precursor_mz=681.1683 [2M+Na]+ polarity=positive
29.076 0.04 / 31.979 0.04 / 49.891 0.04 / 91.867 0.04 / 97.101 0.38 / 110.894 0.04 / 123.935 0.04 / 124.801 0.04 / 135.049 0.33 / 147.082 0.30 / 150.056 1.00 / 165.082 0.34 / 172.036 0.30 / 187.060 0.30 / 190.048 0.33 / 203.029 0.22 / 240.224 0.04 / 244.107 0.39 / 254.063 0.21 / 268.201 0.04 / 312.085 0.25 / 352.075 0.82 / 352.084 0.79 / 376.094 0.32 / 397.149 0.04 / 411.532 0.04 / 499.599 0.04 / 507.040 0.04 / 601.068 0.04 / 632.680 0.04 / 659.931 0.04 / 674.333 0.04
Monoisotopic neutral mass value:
329.0899
Molecular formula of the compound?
C17H15NO6
Elemental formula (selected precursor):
C34H30N2NaO12+
What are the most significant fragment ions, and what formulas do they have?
312.085 C15H15NNaO5+, 190.048 C8H9NNaO3+, 172.036 C8H7NNaO2+, 150.056 C8H8NO2+
Annotation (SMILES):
COc1ccc(NC(=O)Cc2ccc3c(c2)OCO3)c(C(=O)O)c1
MS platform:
Bruker timsTOF Pro 2
CE:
60 eV
CCS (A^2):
243.2
